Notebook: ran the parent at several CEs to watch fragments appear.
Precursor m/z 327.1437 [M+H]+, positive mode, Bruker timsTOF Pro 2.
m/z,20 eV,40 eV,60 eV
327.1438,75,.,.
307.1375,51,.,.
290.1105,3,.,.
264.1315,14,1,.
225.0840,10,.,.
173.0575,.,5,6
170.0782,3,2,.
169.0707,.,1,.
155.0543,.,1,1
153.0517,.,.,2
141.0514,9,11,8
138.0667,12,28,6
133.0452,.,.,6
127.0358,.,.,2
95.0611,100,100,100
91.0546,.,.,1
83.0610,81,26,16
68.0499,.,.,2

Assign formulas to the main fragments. 307.1375 C15H17F2N4O+; 225.0840 C11H11F2N2O+; 141.0514 C8H7F2+; 138.0667 C6H8N3O+; 83.0610 C4H7N2+
Which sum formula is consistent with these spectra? C15H17F3N4O
Structure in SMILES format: c1cc(CNC(=O)NCc2cnn(C)c2)c(C)cc1C(F)(F)F
Name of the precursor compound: 3-[(1-methyl-1H-pyrazol-4-yl)methyl]-1-{[2-methyl-4-(trifluoromethyl)phenyl]methyl}urea
